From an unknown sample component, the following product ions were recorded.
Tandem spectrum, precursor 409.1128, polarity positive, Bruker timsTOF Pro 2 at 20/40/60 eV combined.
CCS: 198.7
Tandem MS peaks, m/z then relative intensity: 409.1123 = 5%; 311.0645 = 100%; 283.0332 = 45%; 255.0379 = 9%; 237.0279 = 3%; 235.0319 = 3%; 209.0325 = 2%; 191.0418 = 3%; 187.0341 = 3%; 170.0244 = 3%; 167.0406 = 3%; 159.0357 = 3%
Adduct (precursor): [M+H]+. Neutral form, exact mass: 408.1045. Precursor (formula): C18H16F3N4O4+. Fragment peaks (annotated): 311.0645 C14H10F3N2O3+; 283.0332 C12H6F3N2O3+; 255.0379 C11H6F3N2O2+; 235.0319 C11H5F2N2O2+. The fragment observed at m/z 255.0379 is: C11H6F3N2O2+. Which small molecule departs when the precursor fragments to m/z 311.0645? C4H6N2O. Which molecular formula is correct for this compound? C18H15F3N4O4. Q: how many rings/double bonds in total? 12. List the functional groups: ester; amide; benzene ring; pyrazole; trifluoromethyl. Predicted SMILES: CCOC(=O)c1cnn(-c2ccc(C(=O)NCc3ccon3)cc2)c1C(F)(F)F.
